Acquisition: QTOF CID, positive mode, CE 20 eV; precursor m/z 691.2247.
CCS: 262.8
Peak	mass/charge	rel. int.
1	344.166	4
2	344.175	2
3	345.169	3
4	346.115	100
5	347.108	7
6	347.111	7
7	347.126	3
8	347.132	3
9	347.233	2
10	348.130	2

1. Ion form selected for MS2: [2M+H]+
2. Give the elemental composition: C18H14F3N3O
3. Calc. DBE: 12
